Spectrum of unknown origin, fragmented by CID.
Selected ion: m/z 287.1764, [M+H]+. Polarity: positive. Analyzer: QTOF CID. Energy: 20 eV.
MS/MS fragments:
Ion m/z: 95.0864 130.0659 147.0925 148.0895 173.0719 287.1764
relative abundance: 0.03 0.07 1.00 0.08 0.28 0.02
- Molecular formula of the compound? C17H22N2O2
- Give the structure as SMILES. CC(C)C1OCCC1c1nc(CCc2ccccc2)no1
- Identified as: 3-(2-phenylethyl)-5-[2-(propan-2-yl)oxolan-3-yl]-1,2,4-oxadiazole
